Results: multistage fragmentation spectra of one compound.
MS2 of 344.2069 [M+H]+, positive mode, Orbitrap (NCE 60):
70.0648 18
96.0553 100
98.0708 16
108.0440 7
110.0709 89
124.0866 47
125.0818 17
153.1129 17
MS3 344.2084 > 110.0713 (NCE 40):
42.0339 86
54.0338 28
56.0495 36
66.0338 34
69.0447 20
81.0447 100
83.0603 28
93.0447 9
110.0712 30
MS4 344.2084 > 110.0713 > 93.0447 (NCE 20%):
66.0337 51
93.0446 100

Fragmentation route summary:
C18H26N5O2+ -(C13H18N2O2)-> C5H8N3+ -(H3N)-> C5H5N2+
formula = C18H25N5O2
smiles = CCC(C)Oc1ccc(NC(=O)N2CCCn3nc(N)cc3C2)cc1
